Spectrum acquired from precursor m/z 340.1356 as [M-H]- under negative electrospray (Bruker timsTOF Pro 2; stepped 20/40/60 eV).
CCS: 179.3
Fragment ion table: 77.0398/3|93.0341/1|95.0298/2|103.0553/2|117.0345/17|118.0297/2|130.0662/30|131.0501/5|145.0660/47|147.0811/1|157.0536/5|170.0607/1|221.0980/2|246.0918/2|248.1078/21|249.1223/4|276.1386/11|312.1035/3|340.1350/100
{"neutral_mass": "341.1427", "formula": "C20H20FNO3", "rdbe": "11", "smiles": "O=C(CCc1ccccc1C(=O)O)NC1(c2ccccc2F)CCC1"}
